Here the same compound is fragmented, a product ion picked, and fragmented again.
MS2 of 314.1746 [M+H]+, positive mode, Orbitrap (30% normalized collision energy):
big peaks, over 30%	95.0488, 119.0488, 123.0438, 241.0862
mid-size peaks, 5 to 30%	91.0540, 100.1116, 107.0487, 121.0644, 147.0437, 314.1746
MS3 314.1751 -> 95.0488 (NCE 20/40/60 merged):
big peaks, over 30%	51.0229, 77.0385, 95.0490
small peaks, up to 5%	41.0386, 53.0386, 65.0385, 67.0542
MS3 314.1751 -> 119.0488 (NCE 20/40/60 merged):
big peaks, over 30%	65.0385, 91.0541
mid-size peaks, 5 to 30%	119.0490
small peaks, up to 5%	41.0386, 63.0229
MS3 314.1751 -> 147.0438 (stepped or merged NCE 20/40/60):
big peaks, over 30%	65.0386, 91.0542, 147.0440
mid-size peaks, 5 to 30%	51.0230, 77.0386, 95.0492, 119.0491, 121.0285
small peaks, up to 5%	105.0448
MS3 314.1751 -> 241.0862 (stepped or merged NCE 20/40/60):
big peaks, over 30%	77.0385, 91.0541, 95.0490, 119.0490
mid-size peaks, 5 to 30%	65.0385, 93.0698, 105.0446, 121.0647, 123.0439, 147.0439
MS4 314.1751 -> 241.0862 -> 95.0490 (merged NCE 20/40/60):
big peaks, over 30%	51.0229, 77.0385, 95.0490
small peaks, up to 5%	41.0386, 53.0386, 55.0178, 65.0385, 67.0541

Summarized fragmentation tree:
C19H24NO3+ -(C13H17NO2)-> C6H7O+
C19H24NO3+ -(C11H17NO2)-> C8H7O+
C19H24NO3+ -(C10H17NO)-> C9H7O2+
C19H24NO3+ -(C4H11N)-> C15H13O3+ -(C9H6O2)-> C6H7O+
From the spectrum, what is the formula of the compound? C19H23NO3. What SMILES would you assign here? CCN(CC)C(=O)c1ccccc1OCCOc1ccccc1. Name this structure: N,N-diethyl-2-(2-phenoxyethoxy)benzamide.
